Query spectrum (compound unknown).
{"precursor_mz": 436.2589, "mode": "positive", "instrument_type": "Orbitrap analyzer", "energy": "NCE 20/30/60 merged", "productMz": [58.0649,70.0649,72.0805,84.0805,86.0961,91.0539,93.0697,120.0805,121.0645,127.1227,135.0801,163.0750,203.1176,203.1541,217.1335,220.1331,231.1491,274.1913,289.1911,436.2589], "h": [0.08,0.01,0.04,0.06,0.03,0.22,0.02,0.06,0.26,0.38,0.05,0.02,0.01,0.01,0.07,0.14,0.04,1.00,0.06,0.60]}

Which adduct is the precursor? [M+H]+
Report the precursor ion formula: C26H34N3O3+
Looking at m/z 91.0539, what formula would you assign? C7H7+
Marker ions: 91.0539 = benzyl/tropylium
What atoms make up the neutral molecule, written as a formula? C26H33N3O3
Anyone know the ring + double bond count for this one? 12
Known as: 1-BENZYL-3-{4-[3-(2-METHOXYPHENYL)PROPANOYL]-1,4-DIAZEPAN-1-YL}PYRROLIDIN-2-ONE
Compound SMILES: COc1ccccc1CCC(=O)N1CCCN(C2CCN(Cc3ccccc3)C2=O)CC1
